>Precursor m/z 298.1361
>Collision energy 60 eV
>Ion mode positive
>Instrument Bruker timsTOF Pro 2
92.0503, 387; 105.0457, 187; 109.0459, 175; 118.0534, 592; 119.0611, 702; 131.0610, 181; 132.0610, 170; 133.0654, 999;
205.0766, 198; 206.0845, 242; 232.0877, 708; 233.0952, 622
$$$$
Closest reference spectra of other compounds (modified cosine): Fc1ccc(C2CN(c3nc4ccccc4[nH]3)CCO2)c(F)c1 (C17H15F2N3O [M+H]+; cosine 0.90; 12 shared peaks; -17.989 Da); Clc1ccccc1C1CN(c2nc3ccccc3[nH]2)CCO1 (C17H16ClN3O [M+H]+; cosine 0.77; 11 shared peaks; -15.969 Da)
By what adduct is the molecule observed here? [M+H]+
Exact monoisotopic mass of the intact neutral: 297.1277
Formula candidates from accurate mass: C17H16FN3O (+3.6 ppm), C9H17F6N3O (+4.2 ppm), C12H19N5O2S (+9.7 ppm); 26 CHNOPSFCl formulas within 10 ppm
Neutral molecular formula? C17H16FN3O
Peak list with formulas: 133.0654 C9H9O+, 109.0459 C7H6F+
What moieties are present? benzene ring, morpholine, imidazole, aryl fluoride
Inferred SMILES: Fc1ccccc1C1CN(c2nc3ccccc3[nH]2)CCO1
